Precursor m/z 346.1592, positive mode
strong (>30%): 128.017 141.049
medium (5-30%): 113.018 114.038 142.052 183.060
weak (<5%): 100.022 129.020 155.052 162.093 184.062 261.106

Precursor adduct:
[M+H]+
Formulas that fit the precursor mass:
C13H26F3N3S2 (-0.3 ppm), C18H23N3O2S (+2.4 ppm), C12H23ClF3N5O (-7.0 ppm), C14H27Cl2F2N3 (-8.9 ppm); 58 CHNOPSFCl formulas within 10 ppm
Based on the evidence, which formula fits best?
C18H23N3O2S
Assign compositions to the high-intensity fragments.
183.060 C8H11N2OS+; 141.049 C6H9N2S+; 113.018 C4H5N2S+
Which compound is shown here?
N-ethyl-N-{4-[(7-methyl-2,3,4,5-tetrahydro-1,4-benzoxazepin-4-yl)methyl]-1,3-thiazol-2-yl}acetamide
Propose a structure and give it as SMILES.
CCN(C(C)=O)c1nc(CN2CCOc3ccc(C)cc3C2)cs1
Instrument:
Bruker timsTOF Pro 2
Energy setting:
40 eV
CCS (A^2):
180.1
